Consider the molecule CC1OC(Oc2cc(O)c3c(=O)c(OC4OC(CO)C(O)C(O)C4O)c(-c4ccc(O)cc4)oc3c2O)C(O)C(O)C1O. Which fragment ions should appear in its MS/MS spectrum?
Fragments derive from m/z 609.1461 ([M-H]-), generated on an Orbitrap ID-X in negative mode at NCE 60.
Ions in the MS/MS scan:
# small (0-5%)
139.0032 164.9823 166.9978 215.0345 229.0499 254.0217 [C14H6O5-]
# medium (5-30%)
165.9901 227.0343 243.0293 272.0319 [C14H8O6-] 301.0348 [C15H9O7-]
# large (30-100%)
255.0292 [C14H7O5-] 271.0241 [C14H7O6-] 299.0191 [C15H7O7-] 300.0270 [C15H8O7-]
